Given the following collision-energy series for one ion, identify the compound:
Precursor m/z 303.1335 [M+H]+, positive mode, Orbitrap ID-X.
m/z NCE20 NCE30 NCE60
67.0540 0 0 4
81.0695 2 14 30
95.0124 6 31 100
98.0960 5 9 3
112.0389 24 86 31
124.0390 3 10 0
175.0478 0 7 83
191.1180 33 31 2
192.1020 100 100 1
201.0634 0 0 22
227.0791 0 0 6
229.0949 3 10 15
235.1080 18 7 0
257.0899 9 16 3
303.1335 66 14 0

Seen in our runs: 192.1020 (C11H14NO2+) tops the low-energy scan, 95.0124 (C5H3O2+) tops the high-energy scan.
formula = C16H18N2O4
smiles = O=C(NC1CCCCC1NC(=O)c1ccco1)c1ccco1
